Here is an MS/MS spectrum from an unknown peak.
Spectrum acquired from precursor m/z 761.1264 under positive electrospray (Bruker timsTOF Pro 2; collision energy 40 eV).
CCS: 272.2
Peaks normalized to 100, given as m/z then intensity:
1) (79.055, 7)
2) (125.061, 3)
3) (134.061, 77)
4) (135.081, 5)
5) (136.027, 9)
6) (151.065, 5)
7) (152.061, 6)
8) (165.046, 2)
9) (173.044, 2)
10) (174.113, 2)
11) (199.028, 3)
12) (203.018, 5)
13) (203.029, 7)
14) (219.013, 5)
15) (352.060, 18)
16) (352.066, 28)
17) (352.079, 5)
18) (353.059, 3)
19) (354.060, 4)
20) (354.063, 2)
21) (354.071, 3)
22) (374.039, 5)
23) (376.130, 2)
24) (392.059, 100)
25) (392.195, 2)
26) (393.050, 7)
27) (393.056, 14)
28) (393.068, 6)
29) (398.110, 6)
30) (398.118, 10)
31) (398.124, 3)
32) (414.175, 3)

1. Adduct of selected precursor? [2M+Na]+
2. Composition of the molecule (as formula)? C16H16FNO6S
3. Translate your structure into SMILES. O(C)c1cc(S(=O)(=O)Nc2ccc(C)cc2C(=O)O)c(F)cc1OC
